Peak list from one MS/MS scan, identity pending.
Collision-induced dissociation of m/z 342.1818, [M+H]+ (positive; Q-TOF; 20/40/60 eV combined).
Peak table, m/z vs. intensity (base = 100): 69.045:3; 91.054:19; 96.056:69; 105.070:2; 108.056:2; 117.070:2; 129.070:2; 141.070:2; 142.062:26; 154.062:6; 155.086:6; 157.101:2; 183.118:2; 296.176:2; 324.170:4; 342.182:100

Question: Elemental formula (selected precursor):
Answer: C19H24N3O3+
Question: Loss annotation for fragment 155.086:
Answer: C7H13N3O3
Question: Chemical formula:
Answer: C19H23N3O3
Question: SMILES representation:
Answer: O=C(O)Cn1ccc(NC(=O)CC2CCC(c3ccccc3)CC2)n1
Question: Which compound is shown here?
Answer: 2-{3-[2-(4-phenylcyclohexyl)acetamido]-1H-pyrazol-1-yl}acetic acid
